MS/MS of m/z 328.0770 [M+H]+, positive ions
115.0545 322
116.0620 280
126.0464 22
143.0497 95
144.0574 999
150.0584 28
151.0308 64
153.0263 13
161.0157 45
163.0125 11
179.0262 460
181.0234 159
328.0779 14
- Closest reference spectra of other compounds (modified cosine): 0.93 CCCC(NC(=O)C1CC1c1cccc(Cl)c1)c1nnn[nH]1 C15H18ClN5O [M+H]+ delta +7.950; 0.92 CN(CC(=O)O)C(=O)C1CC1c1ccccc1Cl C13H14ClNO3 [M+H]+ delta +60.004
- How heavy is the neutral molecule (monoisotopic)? 327.0696
- Possible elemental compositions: C15H18ClNO3S (+0.4 ppm), C9H14FN3O9 (-5.1 ppm), C13H11F2N3O5 (+9.3 ppm); 80 CHNOPSFCl formulas within 10 ppm
- Molecular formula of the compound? C15H18ClNO3S
- What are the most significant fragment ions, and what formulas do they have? 179.0262 C10H8ClO+; 151.0308 C9H8Cl+; 143.0497 C10H7O+; 116.0620 C9H8+; 115.0545 C9H7+
- Give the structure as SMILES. O=C(NC1CCS(=O)(=O)CC1)C1CC1c1ccc(Cl)cc1
- Which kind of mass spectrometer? Bruker timsTOF Pro 2
- Collision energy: 20/40/60 eV combined
- Collision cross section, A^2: 181.4
